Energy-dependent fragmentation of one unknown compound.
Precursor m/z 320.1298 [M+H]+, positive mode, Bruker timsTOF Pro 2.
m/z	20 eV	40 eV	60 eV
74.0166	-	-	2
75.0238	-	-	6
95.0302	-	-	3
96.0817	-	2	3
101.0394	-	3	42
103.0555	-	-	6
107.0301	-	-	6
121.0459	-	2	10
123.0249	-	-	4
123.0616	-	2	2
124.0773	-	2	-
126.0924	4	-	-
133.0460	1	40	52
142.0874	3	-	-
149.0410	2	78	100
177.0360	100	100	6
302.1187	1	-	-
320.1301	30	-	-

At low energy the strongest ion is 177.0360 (C10H6FO2+), but at high energy 149.0410 (C9H6FO+) outgrows it.
Q: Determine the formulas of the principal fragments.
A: 177.0360 C10H6FO2+, 149.0410 C9H6FO+, 133.0460 C9H6F+, 121.0459 C8H6F+
Q: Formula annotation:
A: C17H18FNO4
Q: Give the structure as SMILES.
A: CC1CN(C(=O)C2=Cc3cc(F)ccc3OC2)CCC1C(=O)O
Q: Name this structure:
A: 1-(6-fluoro-2H-chromene-3-carbonyl)-3-methylpiperidine-4-carboxylic acid
